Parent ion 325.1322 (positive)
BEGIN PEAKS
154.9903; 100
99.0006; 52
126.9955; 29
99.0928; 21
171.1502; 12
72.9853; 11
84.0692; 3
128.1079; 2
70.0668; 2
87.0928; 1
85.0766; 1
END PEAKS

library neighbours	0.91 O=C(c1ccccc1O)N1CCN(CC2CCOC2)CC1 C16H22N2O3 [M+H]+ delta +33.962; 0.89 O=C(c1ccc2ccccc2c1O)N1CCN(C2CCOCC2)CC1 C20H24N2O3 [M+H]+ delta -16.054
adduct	[M+H]+
formula	C16H21ClN2O3
smiles	O=C(c1ccc(Cl)cc1O)N1CCN(CC2CCOC2)CC1
instrument	Bruker timsTOF Pro 2
collision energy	60 eV
ccs	179.0
